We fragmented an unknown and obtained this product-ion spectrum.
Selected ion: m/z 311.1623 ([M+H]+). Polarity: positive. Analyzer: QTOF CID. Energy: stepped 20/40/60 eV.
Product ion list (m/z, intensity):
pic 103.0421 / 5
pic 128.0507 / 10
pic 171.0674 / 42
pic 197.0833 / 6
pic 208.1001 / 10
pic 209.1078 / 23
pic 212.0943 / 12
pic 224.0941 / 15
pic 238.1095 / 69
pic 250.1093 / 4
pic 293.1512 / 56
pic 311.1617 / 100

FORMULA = C16H18N6O
SMILES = OCC1CN(c2cc(-c3ccccc3)nc3ncnn23)CCN1
